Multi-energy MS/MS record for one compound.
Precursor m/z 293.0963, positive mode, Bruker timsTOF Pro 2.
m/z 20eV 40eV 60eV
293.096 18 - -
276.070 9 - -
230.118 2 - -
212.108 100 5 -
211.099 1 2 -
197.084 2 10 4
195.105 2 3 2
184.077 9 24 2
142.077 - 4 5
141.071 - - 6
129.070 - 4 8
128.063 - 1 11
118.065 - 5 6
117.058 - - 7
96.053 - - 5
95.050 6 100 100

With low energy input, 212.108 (C14H14NO+) is the prominent product ion; with high energy input, 95.050 (C6H7O+) is.
ADDUCT	[M+H]+
FORMULA	C14H16N2O3S
SMILES	C1CC=C(C(=O)N2CCc3ccc(S(N)(=O)=O)cc32)C1
